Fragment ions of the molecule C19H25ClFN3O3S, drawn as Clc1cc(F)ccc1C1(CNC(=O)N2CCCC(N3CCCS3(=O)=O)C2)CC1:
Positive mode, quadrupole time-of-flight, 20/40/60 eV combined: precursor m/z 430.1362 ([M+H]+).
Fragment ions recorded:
m_z: 84.0814; rel_int: 100; label: C5H10N+
m_z: 139.0871; rel_int: 42; label: C7H11N2O+
m_z: 148.0685; rel_int: 10; label: C10H9F+
m_z: 167.1183; rel_int: 33; label: C9H15N2O+
m_z: 205.1010; rel_int: 77
m_z: 231.0804; rel_int: 67
m_z: 248.1070; rel_int: 13
m_z: 430.1370; rel_int: 98; label: C19H26ClFN3O3S+
